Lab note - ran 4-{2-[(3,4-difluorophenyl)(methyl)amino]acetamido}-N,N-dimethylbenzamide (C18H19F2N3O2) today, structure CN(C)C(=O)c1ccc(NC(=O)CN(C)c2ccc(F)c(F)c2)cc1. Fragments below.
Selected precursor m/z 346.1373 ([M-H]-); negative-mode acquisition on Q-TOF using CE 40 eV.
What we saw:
113.0202: 0.03
119.0377: 0.08
147.0572: 0.03
148.0646: 0.18
163.0881: 1.00
167.0197: 0.13
203.0830: 0.04
CCS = 189.3
